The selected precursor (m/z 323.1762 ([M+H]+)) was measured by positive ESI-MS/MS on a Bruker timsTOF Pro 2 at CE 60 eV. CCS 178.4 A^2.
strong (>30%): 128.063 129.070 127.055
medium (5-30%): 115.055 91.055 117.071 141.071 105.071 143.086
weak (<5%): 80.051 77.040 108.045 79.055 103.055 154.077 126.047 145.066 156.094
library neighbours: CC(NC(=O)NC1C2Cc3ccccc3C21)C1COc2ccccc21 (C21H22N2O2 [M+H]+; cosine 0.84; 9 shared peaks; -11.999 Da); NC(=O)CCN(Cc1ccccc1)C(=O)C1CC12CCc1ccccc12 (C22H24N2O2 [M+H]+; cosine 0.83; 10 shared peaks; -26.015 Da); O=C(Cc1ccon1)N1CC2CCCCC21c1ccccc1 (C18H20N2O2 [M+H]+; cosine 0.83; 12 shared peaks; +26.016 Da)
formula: C20H22N2O2
precursor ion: C20H23N2O2+
fragments: 141.071 C11H9+; 129.070 C10H9+; 128.063 C10H8+; 127.055 C10H7+; 117.071 C9H9+; 115.055 C9H7+; 105.071 C8H9+; 91.055 C7H7+
smiles: O=C(NC1C2CCC1Cc1ccccc1C2)c1ocnc1C1CC1
name: 4-cyclopropyl-N-{tricyclo[8.2.1.0,3,8]trideca-3,5,7-trien-13-yl}-1,3-oxazole-5-carboxamide
